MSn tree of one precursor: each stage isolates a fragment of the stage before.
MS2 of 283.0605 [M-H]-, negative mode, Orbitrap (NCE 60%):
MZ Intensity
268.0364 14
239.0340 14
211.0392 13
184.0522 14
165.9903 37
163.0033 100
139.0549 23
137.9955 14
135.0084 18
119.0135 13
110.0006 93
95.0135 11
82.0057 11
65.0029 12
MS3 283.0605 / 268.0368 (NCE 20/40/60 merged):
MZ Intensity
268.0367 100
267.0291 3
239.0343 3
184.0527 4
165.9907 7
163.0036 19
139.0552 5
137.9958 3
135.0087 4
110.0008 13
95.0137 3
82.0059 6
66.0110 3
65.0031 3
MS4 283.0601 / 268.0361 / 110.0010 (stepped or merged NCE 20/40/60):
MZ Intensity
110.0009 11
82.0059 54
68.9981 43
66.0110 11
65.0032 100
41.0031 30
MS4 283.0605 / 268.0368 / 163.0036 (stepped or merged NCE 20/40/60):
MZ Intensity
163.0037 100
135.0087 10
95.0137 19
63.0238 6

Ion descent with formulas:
C16H11O5-, minus CH3 gives C15H8O5-, minus C7H5O gives C8H3O4-
Question: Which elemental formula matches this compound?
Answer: C16H12O5
Question: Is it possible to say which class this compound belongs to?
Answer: O-methylated flavonoids
Question: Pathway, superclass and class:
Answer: Shikimates and Phenylpropanoids; Flavonoids
Question: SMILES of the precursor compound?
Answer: COc1c(O)cc(O)c2c(=O)cc(-c3ccccc3)oc12
Question: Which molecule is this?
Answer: Wogonin
Question: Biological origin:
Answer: Scutellaria baicalensis, Scutellaria indica and 29 more
